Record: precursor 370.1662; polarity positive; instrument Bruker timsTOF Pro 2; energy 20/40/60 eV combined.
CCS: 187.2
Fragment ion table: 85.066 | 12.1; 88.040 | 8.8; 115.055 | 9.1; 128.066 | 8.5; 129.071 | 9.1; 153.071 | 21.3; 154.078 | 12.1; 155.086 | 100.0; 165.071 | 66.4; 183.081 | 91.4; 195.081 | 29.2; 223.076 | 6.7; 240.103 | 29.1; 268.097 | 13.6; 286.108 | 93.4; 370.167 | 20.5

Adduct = [M+H]+
Formula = C21H23NO5
Smiles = O=C(O)CN(C(=O)COc1ccccc1-c1ccccc1)C1CCOCC1
